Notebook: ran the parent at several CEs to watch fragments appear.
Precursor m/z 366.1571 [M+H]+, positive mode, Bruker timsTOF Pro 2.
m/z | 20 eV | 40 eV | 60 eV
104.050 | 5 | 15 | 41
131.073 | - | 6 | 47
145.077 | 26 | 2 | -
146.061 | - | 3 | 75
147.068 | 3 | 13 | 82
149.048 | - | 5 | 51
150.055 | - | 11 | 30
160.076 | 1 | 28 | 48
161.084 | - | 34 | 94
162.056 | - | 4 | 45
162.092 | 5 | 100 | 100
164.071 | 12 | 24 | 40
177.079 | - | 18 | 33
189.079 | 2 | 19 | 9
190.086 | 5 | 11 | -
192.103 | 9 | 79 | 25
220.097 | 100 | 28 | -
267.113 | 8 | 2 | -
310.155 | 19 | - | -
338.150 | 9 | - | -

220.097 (C12H14NO3+) is most intense at low collision energy but is overtaken by 162.092 (C10H12NO+) at high collision energy.
Peak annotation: 220.097 C12H14NO3+, 192.103 C11H14NO2+, 190.086 C11H12NO2+, 189.079 C9H9N4O+, 164.071 C9H10NO2+, 162.092 C10H12NO+, 162.056 C9H8NO2+, 161.084 C8H9N4+. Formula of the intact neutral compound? C19H19N5O3. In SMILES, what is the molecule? COc1ccc2c(c1)N(C(=O)C(C)n1nnc(-c3ccccc3)n1)CCO2.
